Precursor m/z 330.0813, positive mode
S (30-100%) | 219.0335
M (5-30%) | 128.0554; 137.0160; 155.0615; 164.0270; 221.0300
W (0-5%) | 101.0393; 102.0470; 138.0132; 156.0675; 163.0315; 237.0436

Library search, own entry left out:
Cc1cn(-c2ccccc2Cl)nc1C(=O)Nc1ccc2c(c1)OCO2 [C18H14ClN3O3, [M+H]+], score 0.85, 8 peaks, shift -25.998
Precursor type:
[M+H]+
Write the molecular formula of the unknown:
C17H13ClFN3O
Which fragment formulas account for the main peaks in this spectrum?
219.0335 C11H8ClN2O+
Unsaturation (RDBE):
12
Structure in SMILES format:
Cc1c(C(=O)Nc2ccccc2F)n[nH]c1-c1ccc(Cl)cc1
Instrument:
Bruker timsTOF Pro 2
Which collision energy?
stepped 20/40/60 eV
CCS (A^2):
177.2
